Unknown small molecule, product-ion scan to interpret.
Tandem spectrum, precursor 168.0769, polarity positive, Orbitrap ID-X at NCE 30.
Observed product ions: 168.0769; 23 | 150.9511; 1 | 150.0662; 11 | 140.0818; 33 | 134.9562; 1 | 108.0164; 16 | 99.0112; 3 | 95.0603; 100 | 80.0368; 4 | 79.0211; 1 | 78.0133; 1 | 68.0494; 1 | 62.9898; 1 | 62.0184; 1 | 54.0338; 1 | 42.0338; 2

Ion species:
[M+H]+
What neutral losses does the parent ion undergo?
H2O (water) to 150.0662, CO (carbon monoxide) to 140.0818
Which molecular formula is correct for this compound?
C7H9N3O2
Present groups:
carboxylic acid, aniline nitrogen
SMILES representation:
CN(C)c1cnc(C(=O)O)cn1
